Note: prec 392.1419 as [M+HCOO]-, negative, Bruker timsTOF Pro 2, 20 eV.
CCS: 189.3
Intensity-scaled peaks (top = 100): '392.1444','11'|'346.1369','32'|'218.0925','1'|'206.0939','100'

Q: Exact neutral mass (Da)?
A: 347.1445
Q: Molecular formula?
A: C18H19F2N3O2
Q: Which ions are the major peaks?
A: 346.1369 C18H18F2N3O2-, 206.0939 C10H12N3O2-
Q: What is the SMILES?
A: O=C(NCCc1cc(F)ccc1F)NC1CCOC1c1cccnc1
